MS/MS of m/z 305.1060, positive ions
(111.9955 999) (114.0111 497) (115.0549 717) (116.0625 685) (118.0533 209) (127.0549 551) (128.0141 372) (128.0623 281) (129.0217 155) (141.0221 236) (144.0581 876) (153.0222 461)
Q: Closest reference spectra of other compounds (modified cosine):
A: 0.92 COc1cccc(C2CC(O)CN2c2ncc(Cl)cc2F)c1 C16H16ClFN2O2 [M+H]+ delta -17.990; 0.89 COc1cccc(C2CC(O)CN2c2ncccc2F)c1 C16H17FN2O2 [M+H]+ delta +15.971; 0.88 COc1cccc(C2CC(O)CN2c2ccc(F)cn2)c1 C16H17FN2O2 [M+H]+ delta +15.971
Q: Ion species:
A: [M+H]+
Q: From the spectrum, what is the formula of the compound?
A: C16H17ClN2O2
Q: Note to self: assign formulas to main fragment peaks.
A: 127.0549 C10H7+, 116.0625 C9H8+, 115.0549 C9H7+, 114.0111 C5H5ClN+, 111.9955 C5H3ClN+
Q: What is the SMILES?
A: COc1cccc(C2CC(O)CN2c2ncccc2Cl)c1
Q: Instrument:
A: Bruker timsTOF Pro 2
Q: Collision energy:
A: 60 eV
